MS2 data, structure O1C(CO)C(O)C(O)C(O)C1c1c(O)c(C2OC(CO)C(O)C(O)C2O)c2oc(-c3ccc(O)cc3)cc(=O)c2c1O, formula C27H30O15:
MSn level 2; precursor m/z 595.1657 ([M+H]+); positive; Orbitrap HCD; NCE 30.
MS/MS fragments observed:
271.060(40)[C15H11O5+]  283.061(18)[C16H11O5+]  295.061(14)[C17H11O5+]  313.071(100)[C17H13O6+]  337.071(25)[C19H13O6+]  397.092(23)[C21H17O8+]  415.103(36)[C21H19O9+]  433.113(56)[C21H21O10+]
